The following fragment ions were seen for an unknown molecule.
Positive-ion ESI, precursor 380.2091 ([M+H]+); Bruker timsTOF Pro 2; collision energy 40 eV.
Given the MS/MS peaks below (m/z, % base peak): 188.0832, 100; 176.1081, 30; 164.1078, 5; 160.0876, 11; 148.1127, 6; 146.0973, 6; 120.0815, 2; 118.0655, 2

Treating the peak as [M+H]+ leaves a neutral of 380.2091 - 1.0073 = 379.2018 Da.
43 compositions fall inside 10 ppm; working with C21H25N5O2 (+2.6 ppm; RDBE 12).
Identify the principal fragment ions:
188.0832 C10H10N3O+, loss of C11H16N2O
176.1081 C11H14NO+, loss of C10H12N4O
164.1078 C10H14NO+, loss of C11H12N4O
160.0876 C9H10N3+, loss of C12H16N2O2
148.1127 C10H14N+, loss of C11H12N4O2
146.0973 C10H12N+, loss of C11H14N4O2
Rough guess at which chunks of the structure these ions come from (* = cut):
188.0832 *C(=O)c1cc2c(C)nn(C)c2nc1C
176.1081 *Cc1ccccc1N1CCOCC1
164.1078 *c1ccccc1N1CCOCC1
160.0876 *c1cc2c(C)nn(C)c2nc1C
The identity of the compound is Cc1nc2c(cc1C(=O)NCc1ccccc1N1CCOCC1)c(C)nn2C, formula C21H25N5O2.
